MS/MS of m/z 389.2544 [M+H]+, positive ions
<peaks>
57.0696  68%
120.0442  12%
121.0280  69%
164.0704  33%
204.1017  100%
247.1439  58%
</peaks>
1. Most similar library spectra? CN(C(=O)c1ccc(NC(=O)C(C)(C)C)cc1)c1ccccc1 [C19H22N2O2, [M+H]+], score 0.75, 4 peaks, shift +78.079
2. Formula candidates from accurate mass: C21H32N4O3 (-0.8 ppm), C17H36F3N2O2P (+1.2 ppm), C14H32N10OS (-2.6 ppm); 17 CHNOPSFCl formulas within 5 ppm
3. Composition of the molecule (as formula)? C21H32N4O3
4. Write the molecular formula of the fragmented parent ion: C21H33N4O3+
5. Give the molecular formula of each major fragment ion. 247.1439 C14H19N2O2+, 204.1017 C12H14NO2+, 120.0442 C7H6NO+, 57.0696 C4H9+
6. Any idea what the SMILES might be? CC(C)(C)C(=O)Nc1ccc(C(=O)NCCNC(=O)NC2CCCCC2)cc1
7. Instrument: Orbitrap ID-X
8. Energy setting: 60% (normalized)
